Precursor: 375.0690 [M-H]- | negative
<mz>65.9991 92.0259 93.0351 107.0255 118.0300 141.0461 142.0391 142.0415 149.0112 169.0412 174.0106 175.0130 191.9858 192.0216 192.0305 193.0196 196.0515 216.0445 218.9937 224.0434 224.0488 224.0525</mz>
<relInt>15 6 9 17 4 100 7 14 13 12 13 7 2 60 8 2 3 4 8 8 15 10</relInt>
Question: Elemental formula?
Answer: C17H17ClN4O2S
Question: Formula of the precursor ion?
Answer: C17H16ClN4O2S-
Question: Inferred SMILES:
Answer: Cc1onc(-c2ccccc2Cl)c1C(=O)Nc1nnc(CC(C)C)s1
Question: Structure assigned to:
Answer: 3-(2-chlorophenyl)-5-methyl-N-[5-(2-methylpropyl)-1,3,4-thiadiazol-2-yl]-1,2-oxazole-4-carboxamide
Question: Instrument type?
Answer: Bruker timsTOF Pro 2
Question: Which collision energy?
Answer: 60 eV
Question: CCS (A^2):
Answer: 193.1
